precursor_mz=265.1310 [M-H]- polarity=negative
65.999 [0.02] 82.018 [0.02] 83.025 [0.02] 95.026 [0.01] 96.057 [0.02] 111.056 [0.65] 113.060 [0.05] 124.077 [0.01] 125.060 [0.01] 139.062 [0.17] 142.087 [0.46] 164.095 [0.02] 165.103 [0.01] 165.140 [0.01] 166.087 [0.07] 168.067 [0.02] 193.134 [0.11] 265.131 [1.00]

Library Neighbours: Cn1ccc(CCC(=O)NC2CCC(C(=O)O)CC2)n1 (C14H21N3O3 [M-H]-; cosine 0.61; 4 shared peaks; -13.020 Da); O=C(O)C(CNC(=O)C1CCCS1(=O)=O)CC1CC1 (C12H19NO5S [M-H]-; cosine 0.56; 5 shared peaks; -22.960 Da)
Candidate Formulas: C12H18N4O3 (+1.5 ppm), C10H23N2O4P (-4.8 ppm), C12H18F4N2 (-8.8 ppm); 11 CHNOPSFCl formulas within 10 ppm
Formula: C12H18N4O3
Fragments: 142.087 C7H12NO2-; 139.062 C5H7N4O-; 113.060 C6H9O2-
Groups: carboxylic acid; amide
Smiles: C1CC1CC(CNC(=O)c1cn(CC)nn1)C(=O)O
Name: 2-(cyclopropylmethyl)-3-[(1-ethyl-1H-1,2,3-triazol-4-yl)formamido]propanoic acid
Instrument: Bruker timsTOF Pro 2
Collision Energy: 20/40/60 eV combined
Ccs: 169.7
